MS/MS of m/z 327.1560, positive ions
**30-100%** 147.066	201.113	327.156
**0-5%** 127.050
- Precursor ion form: [M+H]+
- Theoretical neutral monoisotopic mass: 326.1491
- Formula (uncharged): C16H18N6O2
- Double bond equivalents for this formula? 11
- Candidate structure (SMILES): COc1cnc(OC2CCN(c3ccc4nccn4n3)CC2)nc1
- What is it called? 2-[(1-{imidazo[1,2-b]pyridazin-6-yl}piperidin-4-yl)oxy]-5-methoxypyrimidine
- Instrument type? Orbitrap ID-X
- Collision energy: 20% (normalized)
